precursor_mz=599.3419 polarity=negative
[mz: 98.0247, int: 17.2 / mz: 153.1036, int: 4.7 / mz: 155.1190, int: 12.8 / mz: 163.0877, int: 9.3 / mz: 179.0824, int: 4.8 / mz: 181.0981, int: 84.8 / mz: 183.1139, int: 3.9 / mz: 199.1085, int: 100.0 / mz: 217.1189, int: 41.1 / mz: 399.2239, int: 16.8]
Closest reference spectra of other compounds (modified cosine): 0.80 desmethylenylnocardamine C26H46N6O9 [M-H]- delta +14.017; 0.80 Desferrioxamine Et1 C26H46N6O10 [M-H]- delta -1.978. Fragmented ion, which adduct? [M-H]-. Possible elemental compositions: C27H52Cl2F2N6O2 (-0.8 ppm), C27H48N6O9 (+1.5 ppm), C33H49ClF4N2O (+3.7 ppm); 146 CHNOPSFCl formulas within 5 ppm. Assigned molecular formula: C27H48N6O9. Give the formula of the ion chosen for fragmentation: C27H47N6O9-. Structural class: Phenylpropanoids and polyketides / Macrolactams. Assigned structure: O=C1CCC(=O)N(O)CCCCCNC(=O)CCC(=O)N(O)CCCCCNC(=O)CCC(=O)N(O)CCCCCN1. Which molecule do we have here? Nocardamine. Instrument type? Orbitrap ID-X. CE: NCE 30.
